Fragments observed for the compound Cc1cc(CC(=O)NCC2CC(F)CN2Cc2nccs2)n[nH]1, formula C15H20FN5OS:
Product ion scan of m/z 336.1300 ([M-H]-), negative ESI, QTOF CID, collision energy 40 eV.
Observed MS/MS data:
mz: 95.0614, int: 1000 <C5H7N2->
mz: 108.0455, int: 39 <C6H6NO->
mz: 164.0859, int: 62
mz: 194.0763, int: 27 <C9H12N3S->
